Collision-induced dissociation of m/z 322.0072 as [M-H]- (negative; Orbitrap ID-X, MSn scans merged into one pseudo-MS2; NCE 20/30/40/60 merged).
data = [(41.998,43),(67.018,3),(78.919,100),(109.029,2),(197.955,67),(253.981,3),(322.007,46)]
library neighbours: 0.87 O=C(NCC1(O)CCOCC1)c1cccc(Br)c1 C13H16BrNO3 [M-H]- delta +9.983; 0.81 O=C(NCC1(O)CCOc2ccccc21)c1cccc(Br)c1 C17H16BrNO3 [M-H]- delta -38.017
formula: C14H14BrNO3
fragments: 197.955 C7H5BrNO-, 78.919 Br-, 41.998 CNO-
smiles: O=C(NCCC(O)c1ccoc1)c1cccc(Br)c1
